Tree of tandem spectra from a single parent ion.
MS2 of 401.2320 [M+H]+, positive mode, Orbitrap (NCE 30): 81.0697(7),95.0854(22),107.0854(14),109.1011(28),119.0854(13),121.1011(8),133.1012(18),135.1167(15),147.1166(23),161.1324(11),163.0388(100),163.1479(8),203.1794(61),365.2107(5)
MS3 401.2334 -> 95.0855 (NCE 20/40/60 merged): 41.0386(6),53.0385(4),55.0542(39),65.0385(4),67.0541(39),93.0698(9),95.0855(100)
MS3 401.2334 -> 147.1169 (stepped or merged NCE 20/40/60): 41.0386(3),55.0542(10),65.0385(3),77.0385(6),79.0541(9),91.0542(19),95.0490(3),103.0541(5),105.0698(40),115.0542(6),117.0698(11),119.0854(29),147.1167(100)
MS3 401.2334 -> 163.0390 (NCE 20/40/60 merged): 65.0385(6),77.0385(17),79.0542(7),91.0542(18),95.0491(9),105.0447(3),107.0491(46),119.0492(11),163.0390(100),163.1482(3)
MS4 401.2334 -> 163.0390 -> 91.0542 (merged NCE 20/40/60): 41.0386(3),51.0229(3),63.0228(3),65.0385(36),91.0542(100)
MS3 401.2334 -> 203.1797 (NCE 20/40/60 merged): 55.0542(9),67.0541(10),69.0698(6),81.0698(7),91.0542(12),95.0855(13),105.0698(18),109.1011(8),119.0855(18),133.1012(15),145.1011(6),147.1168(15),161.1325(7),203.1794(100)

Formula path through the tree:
C24H33O5+ -(C17H22O5)-> C7H11+
C24H33O5+ -(C13H18O5)-> C11H15+
C24H33O5+ -(C15H26O2)-> C9H7O3+ -(C2O3)-> C7H7+
C24H33O5+ -(C9H10O5)-> C15H23+
So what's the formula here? C24H32O5. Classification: Phenylpropanoids and polyketides / Coumarins and derivatives. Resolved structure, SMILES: CC1(O)CCC2C(C)(C)C(O)CCC2(C)C1COc1ccc2ccc(=O)oc2c1. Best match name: 7-[(2,6-dihydroxy-2,5,5,8a-tetramethyl-3,4,4a,6,7,8-hexahydro-1H-naphthalen-1-yl)methoxy]chromen-2-one. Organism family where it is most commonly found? Apiaceae.
